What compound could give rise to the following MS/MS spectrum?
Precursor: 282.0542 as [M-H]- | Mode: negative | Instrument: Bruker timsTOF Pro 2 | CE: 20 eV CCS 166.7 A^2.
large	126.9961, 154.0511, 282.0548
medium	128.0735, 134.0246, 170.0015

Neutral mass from [M-H]-: 282.0542 + 1.0073 = 283.0615 Da.
Taking C13H14ClNO4 from the 37 candidates at 10 ppm (+1.2 ppm error, RDBE 7).
Observed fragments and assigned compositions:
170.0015 C7H5ClNO2-, loss of C6H8O2
154.0511 C7H8NO3-, loss of C6H5ClO
134.0246 C7H4NO2-, loss of C6H9ClO2
128.0735 C6H10NO2-, loss of C7H3ClO2
126.9961 C6H4ClO-, loss of C7H9NO3
Bond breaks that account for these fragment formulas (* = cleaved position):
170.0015 *NC(=O)c1ccc(O)c(Cl)c1
154.0511 *C(=O)NC1CCCC1C(=O)O
134.0246 *NC(=O)c1ccc(O)c(*)c1
128.0735 *NC1CCCC1C(=O)O
Verdict: rac-(1R,2S)-2-(3-chloro-4-hydroxybenzamido)cyclopentane-1-carboxylic acid, formula C13H14ClNO4, SMILES O=C(NC1CCCC1C(=O)O)c1ccc(O)c(Cl)c1.
